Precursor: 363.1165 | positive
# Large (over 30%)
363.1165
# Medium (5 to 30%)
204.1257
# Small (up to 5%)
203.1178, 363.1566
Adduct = [M+H]+
Neutral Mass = 362.1100
Formula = C18H19FN2O3S
Smiles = Cc1ccc(NS(=O)(=O)c2ccc(F)cc2)cc1N1CCCCC1=O
Instrument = Orbitrap ID-X
Collision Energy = NCE 20
